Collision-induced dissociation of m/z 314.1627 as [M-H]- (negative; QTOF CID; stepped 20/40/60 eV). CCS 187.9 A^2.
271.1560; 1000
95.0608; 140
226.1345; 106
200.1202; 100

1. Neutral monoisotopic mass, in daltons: 315.1695
2. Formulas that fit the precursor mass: C16H21N5O2 (+1.4 ppm), C13H22FN5O3 (-2.2 ppm), C13H27F2NO3S (+6.4 ppm), C8H26ClN9S (-6.5 ppm); 24 CHNOPSFCl formulas within 10 ppm
3. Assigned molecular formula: C16H21N5O2
4. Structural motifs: amide, imide, aniline nitrogen, urea, benzene ring, pyrazole
5. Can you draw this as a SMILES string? Cc1cc(C)n(Cc2cccc(NC(C)C(=O)NC(N)=O)c2)n1
